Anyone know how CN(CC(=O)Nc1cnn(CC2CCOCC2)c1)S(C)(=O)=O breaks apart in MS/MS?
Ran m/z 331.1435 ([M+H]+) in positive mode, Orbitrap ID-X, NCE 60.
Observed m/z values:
44.0493 100 C2H6N+
69.0695 55 C5H9+
81.0694 33 C6H9+
99.0800 49 C6H11O+
122.0266 84 C3H8NO2S+
